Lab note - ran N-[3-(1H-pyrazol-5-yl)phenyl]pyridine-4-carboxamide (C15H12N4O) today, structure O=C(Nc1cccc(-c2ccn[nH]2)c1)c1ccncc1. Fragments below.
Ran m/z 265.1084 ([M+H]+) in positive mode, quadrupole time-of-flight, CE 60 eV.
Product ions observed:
STRONG (above 30% of base peak):
78.0348; 79.0426
MEDIUM (5-30%):
80.0508; 89.0395; 96.0456; 106.0302; 115.0557; 116.0510; 130.0658; 131.0614
WEAK (below 5%):
104.0507; 105.0455; 117.0585; 167.0746; 206.0856; 207.0932
Ion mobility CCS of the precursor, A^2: 163.9
